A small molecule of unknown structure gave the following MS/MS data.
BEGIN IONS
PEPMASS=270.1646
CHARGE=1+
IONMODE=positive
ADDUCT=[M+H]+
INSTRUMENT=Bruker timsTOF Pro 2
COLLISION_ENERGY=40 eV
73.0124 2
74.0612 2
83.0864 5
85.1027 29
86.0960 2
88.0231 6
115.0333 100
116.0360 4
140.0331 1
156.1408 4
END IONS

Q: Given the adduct [M+H]+, what is the neutral mass? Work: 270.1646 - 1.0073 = 269.1573 Da.
10 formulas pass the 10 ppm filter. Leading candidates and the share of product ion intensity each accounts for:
C10H24FN3O2S 0.0 ppm, 94%
C13H23N3OS +4.2 ppm, 94%
C11H25FNO3P +6.4 ppm, 89%
C10H21F2N3O3 +8.3 ppm, 89%
Coverage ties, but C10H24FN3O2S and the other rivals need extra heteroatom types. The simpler C13H23N3OS is right (+4.2 ppm; RDBE 4).
Assign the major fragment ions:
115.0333 C4H7N2S+, loss of C9H17NO
85.1027 C6H13+, loss of C7H11N3OS
83.0864 C6H11+, loss of C7H13N3OS
Substructure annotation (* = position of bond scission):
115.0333 *c1nnc(CC)s1
85.1027 *CC(CC)CC
83.0864 *CC(CC)CC
Formula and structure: C13H23N3OS; CCc1nnc(C(=O)N(CC)CC(CC)CC)s1
